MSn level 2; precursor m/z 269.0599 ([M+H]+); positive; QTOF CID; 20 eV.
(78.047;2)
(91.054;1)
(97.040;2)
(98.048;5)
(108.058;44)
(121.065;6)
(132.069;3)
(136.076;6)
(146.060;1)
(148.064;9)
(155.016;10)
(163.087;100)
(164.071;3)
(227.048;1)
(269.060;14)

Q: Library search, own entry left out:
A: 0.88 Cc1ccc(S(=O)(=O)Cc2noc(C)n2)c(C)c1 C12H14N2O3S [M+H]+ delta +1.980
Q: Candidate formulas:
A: C13H14Cl2N2 (-2.9 ppm), C11H12N2O4S (+3.2 ppm), C9H9FN6OS (-6.1 ppm), C9H15ClFN2O2P (-6.5 ppm), C11H13ClN4S (-8.7 ppm); 39 CHNOPSFCl formulas within 10 ppm
Q: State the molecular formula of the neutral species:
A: C11H12N2O4S
Q: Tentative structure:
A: COc1ccc(S(=O)(=O)Cc2noc(C)n2)cc1
